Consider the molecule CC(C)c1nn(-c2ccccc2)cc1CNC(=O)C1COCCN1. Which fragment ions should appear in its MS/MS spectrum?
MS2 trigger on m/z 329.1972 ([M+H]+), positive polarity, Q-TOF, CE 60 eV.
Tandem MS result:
<pre>
	[77.039,53.5] <C6H5+>
	[86.060,44.2] <C4H8NO+>
	[117.058,94.4]
	[128.050,83.7] <C9H6N+>
	[130.066,100.0]
	[157.077,98.3] <C10H9N2+>
	[159.092,41.2] <C10H11N2+>
	[199.124,53.8] <C13H15N2+>
</pre>
